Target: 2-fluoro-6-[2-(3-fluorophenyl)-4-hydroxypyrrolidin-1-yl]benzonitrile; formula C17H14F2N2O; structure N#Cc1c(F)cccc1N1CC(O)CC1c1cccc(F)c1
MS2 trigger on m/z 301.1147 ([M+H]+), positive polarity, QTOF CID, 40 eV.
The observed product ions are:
Abundant (> 30 %): m/z 109.0459, 122.0417, 124.0568, 127.0553, 134.0412, 146.0530 [C10H7F+], 147.0588 [C10H8F+], 149.0514 [C8H6FN2+], 150.0593 [C8H7FN2+], 151.0678, 161.0518, 161.0638 [C10H8FN+], 162.0719 [C10H9FN+], 174.0597, 187.0671 [C11H8FN2+], 266.0791 [C17H10F2N+], 281.0899, 283.1048 [C17H13F2N2+]
Less abundant (5–30 %): m/z 141.0458, 173.0515 [C10H6FN2+]
CCS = 162.8
